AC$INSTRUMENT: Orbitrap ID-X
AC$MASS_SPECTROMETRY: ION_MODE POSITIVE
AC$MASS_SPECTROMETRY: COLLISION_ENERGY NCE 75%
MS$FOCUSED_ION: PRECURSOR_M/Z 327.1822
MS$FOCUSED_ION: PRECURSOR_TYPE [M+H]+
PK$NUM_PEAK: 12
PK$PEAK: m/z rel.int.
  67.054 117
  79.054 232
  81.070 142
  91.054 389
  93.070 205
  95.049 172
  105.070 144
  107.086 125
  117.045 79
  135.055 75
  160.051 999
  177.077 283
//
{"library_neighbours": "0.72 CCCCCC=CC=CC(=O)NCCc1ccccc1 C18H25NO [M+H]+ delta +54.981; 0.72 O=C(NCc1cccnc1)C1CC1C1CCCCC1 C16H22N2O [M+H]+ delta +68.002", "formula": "C18H22N4O2", "fragments": "177.077 C8H9N4O+, 160.051 C8H6N3O+, 93.070 C7H9+, 91.054 C7H7+, 79.054 C6H7+", "rdbe": "10", "class": "Organoheterocyclic compounds / Pyrrolopyridines", "groups": "amide, alcohol, pyridine", "name": "Peficitinib", "smiles": "NC(=O)c1cnc2[nH]ccc2c1NC1C2CC3CC1CC(O)(C3)C2"}
